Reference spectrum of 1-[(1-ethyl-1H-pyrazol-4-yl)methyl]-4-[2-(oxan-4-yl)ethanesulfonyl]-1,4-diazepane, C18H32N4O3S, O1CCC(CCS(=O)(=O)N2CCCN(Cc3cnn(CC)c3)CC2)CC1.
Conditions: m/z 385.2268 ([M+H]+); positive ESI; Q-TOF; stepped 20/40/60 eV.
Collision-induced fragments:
81.0457|22 "C4H5N2+" / 109.0769|100 "C6H9N2+" / 385.2276|21 "C18H33N4O3S+"
CCS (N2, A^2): 198.6
